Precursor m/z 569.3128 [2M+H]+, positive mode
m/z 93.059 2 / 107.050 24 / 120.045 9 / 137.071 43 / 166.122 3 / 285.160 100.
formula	C17H20N2O2
fragments	285.160 C17H21N2O2+, 166.122 C10H16NO+, 137.071 C7H9N2O+, 120.045 C7H6NO+, 107.050 C7H7O+
diagnostic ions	107.050 = hydroxybenzyl
smiles	CC(CCc1ccc(O)cc1)NC(=O)Cc1cccnc1
instrument	Bruker timsTOF Pro 2
collision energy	60 eV
ccs	226.6
